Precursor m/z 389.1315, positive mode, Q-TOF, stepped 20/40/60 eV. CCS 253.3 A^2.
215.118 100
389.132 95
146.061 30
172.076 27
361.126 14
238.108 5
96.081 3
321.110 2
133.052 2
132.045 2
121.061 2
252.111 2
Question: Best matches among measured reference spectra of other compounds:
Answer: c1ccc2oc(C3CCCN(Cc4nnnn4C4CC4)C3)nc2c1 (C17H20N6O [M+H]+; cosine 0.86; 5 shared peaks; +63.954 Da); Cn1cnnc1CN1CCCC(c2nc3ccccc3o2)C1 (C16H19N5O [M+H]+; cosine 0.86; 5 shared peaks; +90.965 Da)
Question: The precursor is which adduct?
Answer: [M+Na]+
Question: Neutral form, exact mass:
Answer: 366.1416
Question: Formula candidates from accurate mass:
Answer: C26H19FO (+0.8 ppm), C16H17F3N6O (+1.9 ppm), C12H24Cl2N8O (-7.5 ppm), C16H23ClN6S (+8.0 ppm), C17H22F4O4 (-8.6 ppm); 95 CHNOPSFCl formulas within 10 ppm
Question: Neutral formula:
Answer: C16H17F3N6O
Question: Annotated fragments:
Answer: 215.118 C13H15N2O+; 172.076 C11H10NO+; 146.061 C9H8NO+; 96.081 C6H10N+
Question: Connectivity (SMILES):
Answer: FC(F)(F)Cn1nnnc1CN1CCCC(c2nc3ccccc3o2)C1
